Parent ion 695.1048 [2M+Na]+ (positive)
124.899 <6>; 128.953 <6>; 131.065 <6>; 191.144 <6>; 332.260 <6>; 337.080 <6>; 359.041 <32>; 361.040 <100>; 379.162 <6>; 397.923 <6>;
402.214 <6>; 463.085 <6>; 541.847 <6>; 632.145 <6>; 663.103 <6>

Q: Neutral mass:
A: 336.0586
Q: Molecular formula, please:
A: C14H17BrN4O
Q: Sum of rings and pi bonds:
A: 8
Q: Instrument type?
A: Bruker timsTOF Pro 2
Q: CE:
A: 20 eV
Q: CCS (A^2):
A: 233.6
